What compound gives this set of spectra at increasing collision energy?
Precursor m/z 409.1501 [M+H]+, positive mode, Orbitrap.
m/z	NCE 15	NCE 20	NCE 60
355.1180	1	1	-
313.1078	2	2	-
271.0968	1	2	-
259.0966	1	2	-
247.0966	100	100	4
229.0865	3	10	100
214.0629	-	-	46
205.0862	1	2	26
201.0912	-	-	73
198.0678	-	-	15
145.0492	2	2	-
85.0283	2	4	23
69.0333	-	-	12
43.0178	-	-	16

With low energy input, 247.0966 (C14H15O4+) is the prominent product ion; with high energy input, 229.0865 (C14H13O3+) is.
1. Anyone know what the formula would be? C20H24O9
2. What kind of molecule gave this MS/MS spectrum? Organic oxygen compounds / Organooxygen compounds
3. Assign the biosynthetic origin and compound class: Polyketides > Naphthalenes
4. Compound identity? Torachrysone 8-O-Glucoside
5. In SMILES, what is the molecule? COc1cc(OC2OC(CO)C(O)C(O)C2O)c2c(O)c(C(C)=O)c(C)cc2c1
6. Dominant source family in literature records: Polygonaceae
